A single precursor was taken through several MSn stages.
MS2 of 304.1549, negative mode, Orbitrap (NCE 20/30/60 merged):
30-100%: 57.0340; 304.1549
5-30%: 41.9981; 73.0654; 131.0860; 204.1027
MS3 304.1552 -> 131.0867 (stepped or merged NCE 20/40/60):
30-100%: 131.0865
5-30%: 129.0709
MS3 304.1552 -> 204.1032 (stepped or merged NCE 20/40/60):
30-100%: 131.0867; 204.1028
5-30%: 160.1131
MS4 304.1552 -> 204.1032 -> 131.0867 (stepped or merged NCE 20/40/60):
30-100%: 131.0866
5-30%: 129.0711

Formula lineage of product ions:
C17H22NO4- -(C7H11NO4)-> C10H11-
C17H22NO4- -(C5H8O2)-> C12H14NO2- -(C2H3NO2)-> C10H11-
1. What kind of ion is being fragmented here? [M-H]-
2. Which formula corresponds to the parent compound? C17H23NO4
3. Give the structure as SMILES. Cc1ccc(C2CN(C(=O)OC(C)(C)C)CC2C(=O)O)cc1
